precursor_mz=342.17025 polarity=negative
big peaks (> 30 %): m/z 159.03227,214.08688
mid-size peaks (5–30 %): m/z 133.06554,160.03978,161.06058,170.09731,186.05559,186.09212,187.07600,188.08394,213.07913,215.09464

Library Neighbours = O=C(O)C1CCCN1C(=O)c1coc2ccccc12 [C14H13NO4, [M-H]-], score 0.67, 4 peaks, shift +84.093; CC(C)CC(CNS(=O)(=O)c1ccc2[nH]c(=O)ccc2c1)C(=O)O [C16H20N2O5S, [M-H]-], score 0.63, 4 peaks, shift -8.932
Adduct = [M-H]-
Candidate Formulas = C15H26ClN5O2 (+0.1 ppm), C21H26FNS (+1.5 ppm), C20H25NO4 (-2.4 ppm), C11H27FN5O4P (-2.7 ppm), C12H27ClFN5O3 (-3.3 ppm); 19 CHNOPSFCl formulas within 5 ppm
Formula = C20H25NO4
Fragments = 215.09464 C13H13NO2-, 214.08688 C13H12NO2-, 188.08394 C12H12O2-, 186.05559 C11H8NO2-, 159.03227 C9H5NO2-
Class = Anisoles
Groups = carboxylic acid, methoxy, nitrile, benzene ring
Name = Cilomilast
Smiles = COc1ccc(C2(C#N)CCC(C(=O)O)CC2)cc1OC1CCCC1
Instrument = Orbitrap ID-X
Collision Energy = NCE 60
